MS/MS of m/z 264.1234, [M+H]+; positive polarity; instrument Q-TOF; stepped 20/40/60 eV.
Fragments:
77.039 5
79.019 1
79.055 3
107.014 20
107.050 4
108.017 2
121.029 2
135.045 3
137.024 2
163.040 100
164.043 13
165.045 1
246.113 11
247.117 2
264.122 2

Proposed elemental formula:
C14H17NO4
Report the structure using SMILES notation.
CC1(O)CC(NC(=O)c2cccc3c2OCCO3)C1
